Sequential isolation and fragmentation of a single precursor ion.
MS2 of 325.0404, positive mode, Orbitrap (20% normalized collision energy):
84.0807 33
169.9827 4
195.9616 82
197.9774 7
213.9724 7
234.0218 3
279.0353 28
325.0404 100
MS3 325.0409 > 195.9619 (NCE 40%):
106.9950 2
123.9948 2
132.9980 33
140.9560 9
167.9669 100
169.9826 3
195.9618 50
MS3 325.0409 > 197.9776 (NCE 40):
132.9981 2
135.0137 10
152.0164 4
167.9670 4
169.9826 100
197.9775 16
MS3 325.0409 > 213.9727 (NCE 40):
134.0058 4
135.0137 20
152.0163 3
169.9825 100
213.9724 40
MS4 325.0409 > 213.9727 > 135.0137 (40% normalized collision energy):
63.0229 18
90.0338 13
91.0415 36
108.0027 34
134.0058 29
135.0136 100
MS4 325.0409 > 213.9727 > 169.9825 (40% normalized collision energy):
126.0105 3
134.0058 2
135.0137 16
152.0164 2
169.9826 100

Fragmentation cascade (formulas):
C14H14ClN2O3S+ -(C6H11NO2)-> C8H3ClNOS+
C14H14ClN2O3S+ -(C6H9NO2)-> C8H5ClNOS+
Ion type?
[M+H]+
Composition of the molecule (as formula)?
C14H13ClN2O3S
Canonical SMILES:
O=C(O)C1CCCCN1C(=O)c1sc2ncccc2c1Cl
